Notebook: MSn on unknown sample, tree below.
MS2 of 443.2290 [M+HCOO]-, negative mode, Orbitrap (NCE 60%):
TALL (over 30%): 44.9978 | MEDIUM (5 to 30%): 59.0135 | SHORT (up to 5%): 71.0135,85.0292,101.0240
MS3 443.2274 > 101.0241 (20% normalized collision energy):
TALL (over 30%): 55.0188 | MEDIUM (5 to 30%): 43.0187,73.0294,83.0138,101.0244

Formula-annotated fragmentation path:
C22H35O9- -(C18H30O6)-> C4H5O3-
Formula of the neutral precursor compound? C21H34O7
Elucidated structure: CC1=CC2C(CC1OC1OC(CO)C(O)C(O)C1O)C(C)CC(=O)C2C(C)C
